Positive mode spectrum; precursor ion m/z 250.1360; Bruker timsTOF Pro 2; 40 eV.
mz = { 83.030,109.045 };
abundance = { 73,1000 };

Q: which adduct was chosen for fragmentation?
[M+H]+
Formula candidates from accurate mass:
C10H17F2N3O2 (-0.6 ppm), C13H16FN3O (+3.9 ppm), C16H15N3 (+8.5 ppm), C10H20FN3OS (-9.6 ppm); 9 CHNOPSFCl formulas within 10 ppm
So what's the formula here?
C13H16FN3O
Which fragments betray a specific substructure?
109.045 = fluorobenzyl
What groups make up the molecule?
benzene ring, aryl fluoride
Elucidated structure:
CC(C)(C)c1nnc(NCc2ccc(F)cc2)o1
Compound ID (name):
5-tert-butyl-N-[(4-fluorophenyl)methyl]-1,3,4-oxadiazol-2-amine
